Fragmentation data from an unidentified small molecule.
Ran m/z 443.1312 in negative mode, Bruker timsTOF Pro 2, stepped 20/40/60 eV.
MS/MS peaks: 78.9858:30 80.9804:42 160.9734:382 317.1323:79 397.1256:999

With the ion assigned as [M+HCOO]-, the free molecule has mass 443.1312 - 44.9982 = 398.1330.
Of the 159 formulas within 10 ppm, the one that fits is C18H26N2O4S2 (-1.0 ppm, RDBE 7).
What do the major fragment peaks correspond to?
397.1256 C18H25N2O4S2-, loss of formic acid from the adduct (CH2O2)
317.1323 C17H21N2O2S-, loss of C2H6O4S
160.9734 C5H5O2S2-, loss of C14H22N2O4
80.9804 C4HS-, loss of C15H26N2O6S
Putative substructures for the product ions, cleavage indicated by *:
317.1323 *c1ccc(CNC(=O)N2CC3(CCC3)C2C2CCOCC2)s1
160.9734 *c1ccc(S(C)(=O)=O)s1
80.9804 *c1ccc(*)s1
Structure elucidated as C1CC(C2N(C(=O)NCc3ccc(S(C)(=O)=O)s3)CC23CCC3)CCO1; its formula is C18H26N2O4S2.
